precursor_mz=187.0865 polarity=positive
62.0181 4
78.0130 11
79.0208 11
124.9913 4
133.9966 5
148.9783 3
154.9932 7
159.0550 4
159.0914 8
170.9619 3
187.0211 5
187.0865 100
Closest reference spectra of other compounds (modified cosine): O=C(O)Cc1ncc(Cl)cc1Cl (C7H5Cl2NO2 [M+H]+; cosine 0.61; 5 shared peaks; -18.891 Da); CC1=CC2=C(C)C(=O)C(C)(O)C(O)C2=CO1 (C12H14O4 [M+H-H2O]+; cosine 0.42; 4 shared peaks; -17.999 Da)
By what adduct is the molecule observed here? [M+H-H2O]+
Neutral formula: C11H12N2O2
Suggested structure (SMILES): CC1=NN(c2ccc(C(=O)O)cc2)CC1
MS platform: Orbitrap ID-X
Which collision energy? 20% (normalized)
